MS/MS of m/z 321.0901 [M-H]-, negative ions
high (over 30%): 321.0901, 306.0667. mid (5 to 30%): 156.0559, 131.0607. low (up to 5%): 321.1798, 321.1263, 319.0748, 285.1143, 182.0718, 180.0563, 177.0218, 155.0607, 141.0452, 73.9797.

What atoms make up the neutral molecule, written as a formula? C18H15ClN4
Precursor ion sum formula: C18H14ClN4-
Major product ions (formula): 306.0667 C17H11ClN4-, 155.0607 C10H7N2-, 131.0607 C8H7N2-
What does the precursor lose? CH3 (a methyl radical) to 306.0667
What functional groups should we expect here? aniline nitrogen; benzene ring; aryl chloride
Tentative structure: Cc1cc2c(cc1Cl)Nc1cc(-c3ccccc3)nnc1N2C
MS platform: Orbitrap ID-X
Collision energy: 60% (normalized)
